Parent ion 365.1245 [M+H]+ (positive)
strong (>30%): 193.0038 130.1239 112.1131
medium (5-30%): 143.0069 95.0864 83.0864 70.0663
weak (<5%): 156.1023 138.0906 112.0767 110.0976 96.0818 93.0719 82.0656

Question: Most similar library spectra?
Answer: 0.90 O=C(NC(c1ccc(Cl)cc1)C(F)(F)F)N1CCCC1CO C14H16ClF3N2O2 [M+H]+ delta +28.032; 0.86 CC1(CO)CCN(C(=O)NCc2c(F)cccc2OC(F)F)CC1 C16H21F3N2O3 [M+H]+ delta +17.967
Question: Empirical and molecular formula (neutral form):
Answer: C16H20ClF3N2O2
Question: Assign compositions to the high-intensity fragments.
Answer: 193.0038 C8H5ClF3+; 130.1239 C7H16NO+; 112.1131 C7H14N+
Question: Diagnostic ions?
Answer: 70.0663 = pyrrolinium (proline/pyrrolidine immonium)
Question: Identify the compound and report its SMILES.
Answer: CC1CN(C(=O)NC(c2ccc(Cl)cc2)C(F)(F)F)CC1(C)CO
Question: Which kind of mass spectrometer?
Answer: Bruker timsTOF Pro 2
Question: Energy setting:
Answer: 40 eV
Question: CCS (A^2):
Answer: 182.9
